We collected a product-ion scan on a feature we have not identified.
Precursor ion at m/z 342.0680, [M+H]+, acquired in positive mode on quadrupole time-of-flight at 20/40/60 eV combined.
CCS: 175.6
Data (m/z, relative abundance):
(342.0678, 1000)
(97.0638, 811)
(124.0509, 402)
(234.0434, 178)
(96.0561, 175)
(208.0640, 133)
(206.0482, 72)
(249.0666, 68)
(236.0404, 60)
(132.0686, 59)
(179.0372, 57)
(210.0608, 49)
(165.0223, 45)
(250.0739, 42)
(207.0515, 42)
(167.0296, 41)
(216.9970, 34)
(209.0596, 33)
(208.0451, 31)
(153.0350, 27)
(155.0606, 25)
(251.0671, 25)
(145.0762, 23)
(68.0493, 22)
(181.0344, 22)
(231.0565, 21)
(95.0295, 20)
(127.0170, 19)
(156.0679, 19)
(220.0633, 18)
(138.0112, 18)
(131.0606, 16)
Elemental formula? C14H16ClN3O3S
Please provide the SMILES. CCS(=O)(=O)CC(=O)Nc1cc(C)nn1-c1cccc(Cl)c1
